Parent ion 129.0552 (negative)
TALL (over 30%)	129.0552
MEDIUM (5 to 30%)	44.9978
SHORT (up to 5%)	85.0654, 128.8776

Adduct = [M-H]-
Formula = C6H10O3
Fragments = 44.9978 CHO2-
Class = Keto acids and derivatives / Short-chain keto acids and derivatives
Name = 4-methyl-2-oxopentanoic acid
Smiles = CC(C)CC(=O)C(=O)O
Reported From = Homo sapiens
Instrument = Orbitrap ID-X
Collision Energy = 15% (normalized)
